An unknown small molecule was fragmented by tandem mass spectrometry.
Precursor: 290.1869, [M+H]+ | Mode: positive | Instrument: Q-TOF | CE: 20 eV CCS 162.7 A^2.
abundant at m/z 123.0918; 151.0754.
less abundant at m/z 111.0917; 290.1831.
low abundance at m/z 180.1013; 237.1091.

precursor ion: C16H24N3O2+
fragments: 180.1013 C10H14NO2+; 151.0754 C9H11O2+; 123.0918 C7H11N2+; 111.0917 C6H11N2+
formula: C16H23N3O2
groups: methoxy; secondary amine; benzene ring; pyrazole
smiles: COc1ccc(OC)c(CNCc2c(C)nn(C)c2C)c1
name: [(2,5-dimethoxyphenyl)methyl][(1,3,5-trimethyl-1H-pyrazol-4-yl)methyl]amine
